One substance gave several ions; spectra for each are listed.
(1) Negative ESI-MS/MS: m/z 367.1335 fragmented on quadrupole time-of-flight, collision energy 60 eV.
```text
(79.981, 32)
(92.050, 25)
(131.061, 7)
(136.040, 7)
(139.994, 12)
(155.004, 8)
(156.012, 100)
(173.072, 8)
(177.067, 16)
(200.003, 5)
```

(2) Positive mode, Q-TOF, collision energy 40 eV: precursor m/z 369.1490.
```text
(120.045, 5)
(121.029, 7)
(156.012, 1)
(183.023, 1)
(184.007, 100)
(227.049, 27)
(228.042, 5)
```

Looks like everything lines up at 368.1408 from 367.1335 as [M-H]-, 368.1417 from 369.1490 as [M+H]+ neutral.
Question: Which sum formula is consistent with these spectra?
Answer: C17H24N2O5S
Question: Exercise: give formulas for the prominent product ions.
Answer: from the [M+H]+ precursor, 184.007 C7H6NO3S+, 121.029 C7H5O2+, 120.045 C7H6NO+
Question: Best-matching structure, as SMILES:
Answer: NS(=O)(=O)c1ccc(C(=O)N2CCOCC2C2CCCCC2O)cc1
